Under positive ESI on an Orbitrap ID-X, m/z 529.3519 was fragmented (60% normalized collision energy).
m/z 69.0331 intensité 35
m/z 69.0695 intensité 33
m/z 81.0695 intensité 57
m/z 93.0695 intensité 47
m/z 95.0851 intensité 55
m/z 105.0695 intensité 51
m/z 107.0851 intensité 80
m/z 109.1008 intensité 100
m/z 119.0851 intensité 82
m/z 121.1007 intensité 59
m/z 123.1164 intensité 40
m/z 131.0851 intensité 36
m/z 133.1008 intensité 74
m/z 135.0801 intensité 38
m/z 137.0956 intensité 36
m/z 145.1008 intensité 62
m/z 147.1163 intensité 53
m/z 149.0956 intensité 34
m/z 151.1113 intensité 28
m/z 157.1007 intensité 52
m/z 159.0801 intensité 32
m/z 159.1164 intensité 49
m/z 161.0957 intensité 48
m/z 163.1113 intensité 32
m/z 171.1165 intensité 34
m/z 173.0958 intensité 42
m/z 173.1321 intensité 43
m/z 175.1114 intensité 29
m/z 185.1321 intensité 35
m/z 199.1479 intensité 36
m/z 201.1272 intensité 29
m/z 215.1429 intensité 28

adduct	[M+H]+
formula	C32H48O6
fragments	145.1008 C11H13+, 133.1008 C10H13+, 121.1007 C9H13+, 119.0851 C9H11+, 109.1008 C8H13+, 107.0851 C8H11+, 95.0851 C7H11+, 81.0695 C6H9+
groups	ester, ketone, alcohol, epoxide, steroid-type tetracycle
smiles	CC(=O)OC(CC(C)C1=C2CC(O)C3C4(C)CCC(=O)C(C)(C)C4CCC3(C)C2(C)CC1=O)C1OC1(C)C
name	Alisol C monoacetate
main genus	Alisma
